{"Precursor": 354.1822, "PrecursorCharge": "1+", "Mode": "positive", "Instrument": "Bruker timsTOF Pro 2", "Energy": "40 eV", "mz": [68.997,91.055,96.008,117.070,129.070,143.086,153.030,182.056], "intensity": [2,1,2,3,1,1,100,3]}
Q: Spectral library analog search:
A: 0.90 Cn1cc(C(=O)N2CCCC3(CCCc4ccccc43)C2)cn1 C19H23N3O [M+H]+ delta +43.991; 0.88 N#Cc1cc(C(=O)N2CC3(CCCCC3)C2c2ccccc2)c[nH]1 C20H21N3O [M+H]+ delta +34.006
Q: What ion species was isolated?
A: [M+H]+
Q: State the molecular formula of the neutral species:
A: C20H23N3O3
Q: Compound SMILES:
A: Cn1c(=O)[nH]cc(C(=O)N2CC3(CCCCC3)C2c2ccccc2)c1=O
